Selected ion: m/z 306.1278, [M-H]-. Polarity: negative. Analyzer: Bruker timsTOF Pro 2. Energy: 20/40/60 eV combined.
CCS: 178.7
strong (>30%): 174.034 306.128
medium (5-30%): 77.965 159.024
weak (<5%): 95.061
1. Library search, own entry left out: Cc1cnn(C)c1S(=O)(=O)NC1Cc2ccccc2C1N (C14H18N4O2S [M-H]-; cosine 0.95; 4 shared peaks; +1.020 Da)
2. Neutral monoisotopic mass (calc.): 307.1354
3. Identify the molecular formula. C15H21N3O2S
4. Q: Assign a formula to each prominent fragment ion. 174.034 C5H8N3O2S-; 95.061 C5H7N2-; 77.965 NO2S-
5. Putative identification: N-[1-(2,3-dimethylphenyl)ethyl]-1,4-dimethyl-1H-pyrazole-5-sulfonamide
6. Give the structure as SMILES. c1(S(=O)(=O)NC(C)c2cccc(C)c2C)c(C)cnn1C
